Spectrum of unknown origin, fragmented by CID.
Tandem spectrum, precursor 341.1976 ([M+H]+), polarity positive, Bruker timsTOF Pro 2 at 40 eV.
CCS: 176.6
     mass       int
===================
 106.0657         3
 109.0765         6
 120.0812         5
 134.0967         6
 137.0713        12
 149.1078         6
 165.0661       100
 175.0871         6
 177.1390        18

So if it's [M+H]+, the molecule itself is 341.1976 - 1.0073 = 340.1903 Da.
Searched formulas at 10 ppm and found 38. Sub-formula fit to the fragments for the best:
C19H24N4O2 +1.2 ppm, 100%
C16H25FN4O3 -2.2 ppm, 100%
C17H29N2O3P -3.7 ppm, 100%
C16H28N4O2S -8.7 ppm, 100%
Parsimony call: C19H24N4O2 (+1.2 ppm, RDBE 10) beats C16H25FN4O3, which covers the fragments equally but needs more heteroatom kinds.
Main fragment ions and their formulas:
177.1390 C11H17N2+, loss of C8H8N2O2
175.0871 C10H11N2O+, loss of C9H14N2O
165.0661 C8H9N2O2+, loss of C11H16N2
149.1078 C9H13N2+, loss of C10H12N2O2
137.0713 C7H9N2O+, loss of C12H16N2O
Annotation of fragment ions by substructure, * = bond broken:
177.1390 *N1CCCN(c2ccccc2)CC1
165.0661 *C(=O)Nc1c(C)ccn(C)c1=O
137.0713 *Nc1c(C)ccn(C)c1=O
The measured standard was N-(1,4-dimethyl-2-oxo-1,2-dihydropyridin-3-yl)-4-phenyl-1,4-diazepane-1-carboxamide (C19H24N4O2), SMILES Cc1ccn(C)c(=O)c1NC(=O)N1CCCN(c2ccccc2)CC1.
